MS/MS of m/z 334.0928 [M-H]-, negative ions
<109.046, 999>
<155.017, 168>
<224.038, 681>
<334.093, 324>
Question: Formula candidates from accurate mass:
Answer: C11H24Cl2FN3OS (-0.1 ppm), C12H14ClN9O (-2.7 ppm), C17H18FNO3S (+2.8 ppm), C13H18FNO8 (-4.7 ppm), C14H14FN5O4 (-8.7 ppm); 70 CHNOPSFCl formulas within 10 ppm
Question: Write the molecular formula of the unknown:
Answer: C17H18FNO3S
Question: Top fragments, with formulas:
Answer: 224.038 C10H10NO3S-; 155.017 C7H7O2S-; 109.046 C7H6F-
Question: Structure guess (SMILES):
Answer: CC(NC(=O)Cc1cccc(F)c1)c1ccc(S(C)(=O)=O)cc1
Question: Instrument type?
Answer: Bruker timsTOF Pro 2
Question: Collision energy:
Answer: 20 eV
Question: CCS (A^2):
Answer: 180.9
